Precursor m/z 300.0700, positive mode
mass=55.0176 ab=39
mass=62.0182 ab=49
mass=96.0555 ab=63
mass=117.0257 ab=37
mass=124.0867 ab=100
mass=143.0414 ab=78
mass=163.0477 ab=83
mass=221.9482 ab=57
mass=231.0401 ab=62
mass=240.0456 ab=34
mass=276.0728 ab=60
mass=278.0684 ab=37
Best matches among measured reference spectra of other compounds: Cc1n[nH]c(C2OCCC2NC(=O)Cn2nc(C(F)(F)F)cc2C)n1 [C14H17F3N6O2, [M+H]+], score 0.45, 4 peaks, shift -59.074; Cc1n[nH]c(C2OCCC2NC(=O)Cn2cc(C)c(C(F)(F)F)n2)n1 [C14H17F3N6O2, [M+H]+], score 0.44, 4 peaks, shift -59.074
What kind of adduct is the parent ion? [M+H]+
Formula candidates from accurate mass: C11H8F3N5O2 (-1.0 ppm), C8H15ClFN5O2S (+2.7 ppm), C14H7F2N5O (+2.9 ppm), C10H15F2NO5S (-3.9 ppm), C8H9F4N5O3 (-4.8 ppm); 24 CHNOPSFCl formulas within 5 ppm
Anyone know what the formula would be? C11H8F3N5O2
Assign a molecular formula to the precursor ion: C11H9F3N5O2+
Inferred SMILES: CC(c1nc(-c2ccon2)no1)n1ccc(C(F)(F)F)n1
MS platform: Orbitrap ID-X, MSn scans merged into one pseudo-MS2
CE: NCE 20/30/40/60 merged
